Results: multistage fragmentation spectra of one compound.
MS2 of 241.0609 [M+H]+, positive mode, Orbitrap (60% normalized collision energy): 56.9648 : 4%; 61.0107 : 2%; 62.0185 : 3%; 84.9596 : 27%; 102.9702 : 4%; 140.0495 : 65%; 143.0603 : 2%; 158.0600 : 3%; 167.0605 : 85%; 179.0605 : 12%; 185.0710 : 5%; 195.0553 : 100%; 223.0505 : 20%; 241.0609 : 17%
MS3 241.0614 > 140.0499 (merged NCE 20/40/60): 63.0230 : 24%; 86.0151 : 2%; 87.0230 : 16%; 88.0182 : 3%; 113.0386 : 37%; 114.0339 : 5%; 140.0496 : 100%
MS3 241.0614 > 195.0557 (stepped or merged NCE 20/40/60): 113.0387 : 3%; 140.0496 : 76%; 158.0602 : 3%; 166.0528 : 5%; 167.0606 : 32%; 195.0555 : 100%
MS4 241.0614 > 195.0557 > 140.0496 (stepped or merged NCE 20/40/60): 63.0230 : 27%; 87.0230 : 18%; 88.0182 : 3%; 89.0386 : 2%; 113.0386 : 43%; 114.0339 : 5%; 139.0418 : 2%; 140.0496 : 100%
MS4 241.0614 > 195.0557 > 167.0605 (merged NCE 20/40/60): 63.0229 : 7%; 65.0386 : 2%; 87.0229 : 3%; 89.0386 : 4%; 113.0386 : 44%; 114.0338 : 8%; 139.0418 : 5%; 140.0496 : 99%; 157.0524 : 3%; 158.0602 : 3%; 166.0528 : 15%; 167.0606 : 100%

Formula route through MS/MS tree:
C13H9N2O3+ -(CH2O2)-> C12H7N2O+ -(C2HNO)-> C10H6N+
C13H9N2O3+ -(CH2O2)-> C12H7N2O+ -(CO)-> C11H7N2+
{"formula": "C13H8N2O3", "smiles": "O=C(O)c1c[nH]c2c(ccc3cccnc32)c1=O", "name": "1,4-DPCA"}
